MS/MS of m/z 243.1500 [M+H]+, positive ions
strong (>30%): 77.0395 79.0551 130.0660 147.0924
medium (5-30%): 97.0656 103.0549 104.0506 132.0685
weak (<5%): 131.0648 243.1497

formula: C15H18N2O
fragments: 147.0924 C9H11N2+; 130.0660 C9H8N+; 104.0506 C7H6N+; 79.0551 C6H7+; 77.0395 C6H5+
diagnostic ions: 77.0395 = phenyl
rdbe: 8
smiles: CC(NC1C=CC(CO)C1)c1ccc(C#N)cc1
instrument: Bruker timsTOF Pro 2
collision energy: stepped 20/40/60 eV
ccs: 162.1
